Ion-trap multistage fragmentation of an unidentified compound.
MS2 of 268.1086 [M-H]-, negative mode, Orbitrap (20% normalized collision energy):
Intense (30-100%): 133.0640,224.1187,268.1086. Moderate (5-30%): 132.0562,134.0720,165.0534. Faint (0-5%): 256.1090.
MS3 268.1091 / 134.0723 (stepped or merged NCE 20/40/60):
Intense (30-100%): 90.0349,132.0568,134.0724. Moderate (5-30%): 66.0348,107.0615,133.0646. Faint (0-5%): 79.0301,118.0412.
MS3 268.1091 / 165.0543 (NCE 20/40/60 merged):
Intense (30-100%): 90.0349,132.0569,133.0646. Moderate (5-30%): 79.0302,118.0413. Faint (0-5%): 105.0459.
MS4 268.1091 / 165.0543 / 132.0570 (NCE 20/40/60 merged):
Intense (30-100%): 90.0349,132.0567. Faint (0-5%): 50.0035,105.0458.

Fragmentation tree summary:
C15H14N3O2-, minus C8H6O2 gives C7H8N3-
{"formula": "C15H15N3O2", "smiles": "O=C(O)c1cccc(CNc2ncnc3c2CCC3)c1"}
